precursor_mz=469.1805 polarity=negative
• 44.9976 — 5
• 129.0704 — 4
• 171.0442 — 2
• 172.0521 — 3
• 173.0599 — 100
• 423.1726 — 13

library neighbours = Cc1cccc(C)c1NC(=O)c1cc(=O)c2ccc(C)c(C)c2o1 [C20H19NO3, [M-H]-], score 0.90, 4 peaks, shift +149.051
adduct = [M+HCOO]-
candidate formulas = C24H28N2O3S (+0.6 ppm), C23H30ClFO4 (+1.5 ppm), C18H31Cl2FN4O2 (+3.5 ppm); 79 CHNOPSFCl formulas within 5 ppm
formula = C24H28N2O3S
fragments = 129.0704 C10H9-
rdbe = 12
smiles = Cc1cc(C)c2c(=O)cc(C(=O)NCC(c3cccs3)N3CCCCCC3)oc2c1
instrument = Orbitrap ID-X, MSn scans merged into one pseudo-MS2
collision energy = stepped or merged NCE 15/20/40/60
